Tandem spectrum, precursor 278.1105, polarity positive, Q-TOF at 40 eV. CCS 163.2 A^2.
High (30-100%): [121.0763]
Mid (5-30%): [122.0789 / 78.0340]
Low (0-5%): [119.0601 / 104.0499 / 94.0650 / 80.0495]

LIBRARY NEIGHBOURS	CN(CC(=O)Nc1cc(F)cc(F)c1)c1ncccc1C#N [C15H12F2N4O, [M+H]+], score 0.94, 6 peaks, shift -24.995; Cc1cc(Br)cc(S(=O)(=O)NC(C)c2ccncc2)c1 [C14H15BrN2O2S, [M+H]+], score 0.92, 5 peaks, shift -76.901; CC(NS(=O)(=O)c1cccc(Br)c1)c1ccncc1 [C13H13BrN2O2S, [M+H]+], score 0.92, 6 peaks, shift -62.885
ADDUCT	[M+H]+
FORMULA	C14H13F2N3O
SMILES	CN(CC(=O)Nc1cc(F)cc(F)c1)c1ccccn1
